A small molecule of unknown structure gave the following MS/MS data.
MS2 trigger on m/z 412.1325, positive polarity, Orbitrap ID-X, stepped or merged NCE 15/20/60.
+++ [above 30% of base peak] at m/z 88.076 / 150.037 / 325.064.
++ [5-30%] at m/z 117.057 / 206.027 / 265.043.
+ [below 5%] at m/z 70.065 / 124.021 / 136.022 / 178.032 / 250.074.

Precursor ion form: [M+H]+. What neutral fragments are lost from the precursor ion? C4H9NO (morpholine) to 325.064. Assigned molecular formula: C21H21N3O4S. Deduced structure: N1(C(=O)c2ccccc2NC(=O)CN2C(=O)CSc3ccccc32)CCOCC1. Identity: N-[2-(4-morpholinylcarbonyl)phenyl]-2-(3-oxo-2,3-dihydro-4H-1,4-benzothiazin-4-yl)acetamide.
